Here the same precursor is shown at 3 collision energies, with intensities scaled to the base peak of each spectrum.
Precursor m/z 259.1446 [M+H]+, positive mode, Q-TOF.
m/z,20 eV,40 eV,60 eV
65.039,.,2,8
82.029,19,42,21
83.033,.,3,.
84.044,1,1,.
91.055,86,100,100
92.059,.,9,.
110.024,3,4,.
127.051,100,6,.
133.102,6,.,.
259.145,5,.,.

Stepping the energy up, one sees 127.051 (C5H7N2O2+) lose its lead to 91.055 (C7H7+).
Formula	C15H18N2O2
Smiles	Cc1cc(C(=O)NC(C)CCc2ccccc2)on1
